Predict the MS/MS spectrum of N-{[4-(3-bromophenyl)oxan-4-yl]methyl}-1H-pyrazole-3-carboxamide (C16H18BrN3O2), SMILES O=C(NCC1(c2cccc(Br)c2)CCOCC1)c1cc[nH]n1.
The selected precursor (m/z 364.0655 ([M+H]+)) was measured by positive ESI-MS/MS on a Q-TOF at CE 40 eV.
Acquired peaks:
major, 30-100%: [168.9655 [C7H6Br+] / 95.0250 [C4H3N2O+]]
moderate, 5-30%: [182.9808 [C8H8Br+] / 156.0938 [C12H12+] / 144.0937 [C11H12+] / 143.0873 [C11H11+] / 141.0704 [C11H9+] / 130.0781 [C10H10+] / 129.0701 [C10H9+] / 128.0631 / 112.0518 [C4H6N3O+]]
minor, 0-5%: [208.9963 [C10H10Br+] / 206.9815 [C10H8Br+] / 155.0871 [C12H11+] / 124.0509 [C5H6N3O+] / 104.0631]
